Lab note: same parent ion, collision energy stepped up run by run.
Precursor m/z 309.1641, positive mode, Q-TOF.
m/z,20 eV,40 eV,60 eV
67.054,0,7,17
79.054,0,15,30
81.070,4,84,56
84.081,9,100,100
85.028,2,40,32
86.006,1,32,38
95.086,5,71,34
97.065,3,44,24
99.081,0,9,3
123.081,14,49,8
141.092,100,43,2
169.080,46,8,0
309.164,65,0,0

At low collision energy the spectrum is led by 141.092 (C8H13O2+); at high energy, 84.081 (C5H10N+) takes over.
So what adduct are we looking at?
[M+H]+
Formula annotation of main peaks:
169.080 C8H13N2S+; 141.092 C8H13O2+; 123.081 C8H11O+; 97.065 C6H9O+; 95.086 C7H11+; 86.006 C3H4NS+; 85.028 C4H5O2+; 84.081 C5H10N+
Neutral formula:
C16H24N2O2S
Please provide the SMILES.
O=C(CCC1CCCCO1)N1CCCCC1c1nccs1
